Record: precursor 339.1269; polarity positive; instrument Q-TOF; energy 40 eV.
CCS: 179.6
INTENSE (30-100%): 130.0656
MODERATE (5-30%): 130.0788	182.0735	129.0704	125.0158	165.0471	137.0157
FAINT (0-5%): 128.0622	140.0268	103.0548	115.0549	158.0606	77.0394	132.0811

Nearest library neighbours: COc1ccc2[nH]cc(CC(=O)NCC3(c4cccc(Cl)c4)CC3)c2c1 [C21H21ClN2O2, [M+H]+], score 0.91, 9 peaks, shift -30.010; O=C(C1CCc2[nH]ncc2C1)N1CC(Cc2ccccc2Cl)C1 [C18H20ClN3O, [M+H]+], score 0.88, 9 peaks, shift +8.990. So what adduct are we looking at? [M+H]+. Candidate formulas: C11H21F3O8 (+2.3 ppm), C20H19ClN2O (+3.1 ppm), C15H16F6N2 (-6.3 ppm); 71 CHNOPSFCl formulas within 10 ppm. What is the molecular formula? C20H19ClN2O. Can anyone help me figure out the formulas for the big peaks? 182.0735 C10H13ClN+; 165.0471 C10H10Cl+; 137.0157 C8H6Cl+; 130.0788 C10H10+; 130.0656 C9H8N+; 129.0704 C10H9+; 125.0158 C7H6Cl+. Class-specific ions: 130.0656 = indolylmethyl (quinolinium); 125.0158 = chlorobenzyl. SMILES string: O=C(Cc1c[nH]c2ccccc12)NCC1(c2cccc(Cl)c2)CC1.
